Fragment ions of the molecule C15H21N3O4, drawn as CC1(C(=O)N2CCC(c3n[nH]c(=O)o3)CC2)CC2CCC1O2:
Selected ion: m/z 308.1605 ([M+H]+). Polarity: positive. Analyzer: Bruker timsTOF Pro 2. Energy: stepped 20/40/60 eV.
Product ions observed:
[(77.0394 8)  (83.0860 3)  (91.0549 8)  (93.0705 15)  (111.0809 100)  (125.0718 4)  (139.0763 15)  (152.0827 3)  (168.0772 3)  (170.0935 6)  (196.0721 4)  (308.1607 38)]
CCS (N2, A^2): 172.9
